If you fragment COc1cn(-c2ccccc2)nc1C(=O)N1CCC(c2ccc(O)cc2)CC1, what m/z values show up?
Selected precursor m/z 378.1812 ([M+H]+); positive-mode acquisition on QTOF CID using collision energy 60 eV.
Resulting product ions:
moderate [5 to 30%] | 77.0391 [C6H5+], 91.0548 [C7H7+], 103.0424, 116.0501, 118.0658 [C8H8N+], 141.0458 [C9H5N2+], 158.0481 [C9H6N2O+], 186.0432 [C10H6N2O2+]
intense [over 30%] | 104.0503, 201.0666 [C11H9N2O2+]
